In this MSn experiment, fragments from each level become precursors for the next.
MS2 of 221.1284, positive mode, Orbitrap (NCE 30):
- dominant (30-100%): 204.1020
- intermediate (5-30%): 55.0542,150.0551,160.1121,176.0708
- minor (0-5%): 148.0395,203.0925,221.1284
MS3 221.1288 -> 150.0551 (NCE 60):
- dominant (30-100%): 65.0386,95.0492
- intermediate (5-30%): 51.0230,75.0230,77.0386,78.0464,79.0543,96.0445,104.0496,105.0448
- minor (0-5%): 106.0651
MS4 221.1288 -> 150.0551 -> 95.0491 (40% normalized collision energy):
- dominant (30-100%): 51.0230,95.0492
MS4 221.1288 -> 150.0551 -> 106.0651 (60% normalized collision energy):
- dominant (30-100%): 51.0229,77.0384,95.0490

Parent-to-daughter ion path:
C12H17N2O2+ -(C4H9N)-> C8H8NO2+ -(C2HNO)-> C6H7O+
C12H17N2O2+ -(C4H9N)-> C8H8NO2+ -(CO2)-> C7H8N+
{"adduct": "[M+H]+", "formula": "C12H16N2O2", "smiles": "NC1CCN(c2ccc(C(=O)O)cc2)CC1"}
